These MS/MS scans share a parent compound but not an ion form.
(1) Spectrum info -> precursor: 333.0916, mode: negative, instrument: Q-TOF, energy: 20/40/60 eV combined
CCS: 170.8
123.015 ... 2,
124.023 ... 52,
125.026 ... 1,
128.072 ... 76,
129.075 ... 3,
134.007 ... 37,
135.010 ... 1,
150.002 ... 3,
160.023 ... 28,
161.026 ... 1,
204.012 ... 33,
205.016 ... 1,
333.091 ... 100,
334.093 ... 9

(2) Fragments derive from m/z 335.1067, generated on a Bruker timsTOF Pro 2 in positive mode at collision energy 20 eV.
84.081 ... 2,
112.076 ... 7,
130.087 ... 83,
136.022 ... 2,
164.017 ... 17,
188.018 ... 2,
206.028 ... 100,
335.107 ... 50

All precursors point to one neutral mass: 334.0989 from 333.0916 as [M-H]-; 334.0994 from 335.1067 as [M+H]+.
formula: C16H18N2O4S
fragments: from the [M-H]- precursor, 204.012 C10H6NO2S-; 160.023 C9H6NS-; 134.007 C7H4NS-; 128.072 C6H10NO2-; 124.023 C6H6NS-
smiles: CC1(C(=O)O)CCN(C(=O)CC2Sc3ccccc3NC2=O)C1
name: 3-methyl-1-[2-(3-oxo-3,4-dihydro-2H-1,4-benzothiazin-2-yl)acetyl]pyrrolidine-3-carboxylic acid
